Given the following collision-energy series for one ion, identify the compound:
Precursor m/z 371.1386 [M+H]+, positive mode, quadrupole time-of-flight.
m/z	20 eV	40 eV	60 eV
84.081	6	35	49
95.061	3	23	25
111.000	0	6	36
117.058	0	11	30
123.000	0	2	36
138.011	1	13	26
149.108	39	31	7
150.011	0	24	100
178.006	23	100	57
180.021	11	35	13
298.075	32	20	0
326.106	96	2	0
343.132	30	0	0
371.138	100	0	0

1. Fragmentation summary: 149.108 C9H13N2+, 117.058 C8H7N+, 111.000 C6H4Cl+, 95.061 C5H7N2+, 84.081 C5H10N+
2. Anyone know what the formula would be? C18H19ClN6O
3. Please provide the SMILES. Cn1nccc1C1CCCCN1C(=O)c1cn(-c2ccccc2Cl)nn1
4. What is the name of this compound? 1-[1-(2-chlorophenyl)-1H-1,2,3-triazole-4-carbonyl]-2-(1-methyl-1H-pyrazol-5-yl)piperidine
